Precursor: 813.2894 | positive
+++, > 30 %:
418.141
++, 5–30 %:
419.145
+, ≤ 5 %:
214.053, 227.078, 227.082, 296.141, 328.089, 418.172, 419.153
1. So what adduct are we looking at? [2M+Na]+
2. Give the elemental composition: C18H25N3O5S
3. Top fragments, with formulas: 214.053 C9H12NO3S+
4. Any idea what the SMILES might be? CNC(=O)c1cccc(CCNC(=O)N2CC3C(OC)CS(=O)(=O)C3C2)c1
5. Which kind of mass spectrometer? Bruker timsTOF Pro 2
6. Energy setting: 20/40/60 eV combined
7. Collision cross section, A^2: 264.7
